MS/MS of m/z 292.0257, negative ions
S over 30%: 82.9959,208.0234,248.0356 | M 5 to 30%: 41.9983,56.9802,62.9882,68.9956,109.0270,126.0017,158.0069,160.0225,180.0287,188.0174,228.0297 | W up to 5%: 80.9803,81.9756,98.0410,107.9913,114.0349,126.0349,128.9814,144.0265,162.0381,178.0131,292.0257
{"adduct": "[M-H]-", "formula": "C11H10F3NO3S", "diagnostic_ions": "41.9983 = cyanate", "smiles": "N1(C(=O)c2cccs2)CCC(C(=O)O)(C(F)(F)F)C1", "instrument": "Orbitrap ID-X, MSn scans merged into one pseudo-MS2", "collision_energy": "stepped or merged NCE 15/20/40/60"}
